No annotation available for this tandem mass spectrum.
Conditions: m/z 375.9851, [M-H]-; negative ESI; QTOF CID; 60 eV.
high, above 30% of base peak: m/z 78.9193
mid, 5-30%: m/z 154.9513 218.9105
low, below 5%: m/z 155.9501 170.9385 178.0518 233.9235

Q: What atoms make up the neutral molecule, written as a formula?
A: C13H16BrNO5S
Q: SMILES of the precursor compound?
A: C1CCOCC1CNS(=O)(=O)c1ccc(C(=O)O)cc1Br
